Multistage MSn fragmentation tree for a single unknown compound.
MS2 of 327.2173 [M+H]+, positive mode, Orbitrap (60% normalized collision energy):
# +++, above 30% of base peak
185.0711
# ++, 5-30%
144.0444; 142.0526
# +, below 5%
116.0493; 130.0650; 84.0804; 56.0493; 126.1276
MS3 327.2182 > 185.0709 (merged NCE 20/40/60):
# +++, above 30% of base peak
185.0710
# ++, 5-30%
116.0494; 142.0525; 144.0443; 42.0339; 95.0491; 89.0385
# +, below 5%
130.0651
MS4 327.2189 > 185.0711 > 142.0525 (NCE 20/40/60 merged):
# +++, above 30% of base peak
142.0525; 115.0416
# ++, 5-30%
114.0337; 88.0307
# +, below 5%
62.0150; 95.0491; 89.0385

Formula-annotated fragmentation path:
C19H27N4O+ -(C8H18N2)-> C11H9N2O+ -(C2H3O)-> C9H6N2+
FORMULA	C19H26N4O
SMILES	CC(C)N1CCC(NC(=O)c2cn(C)nc2-c2ccccc2)CC1
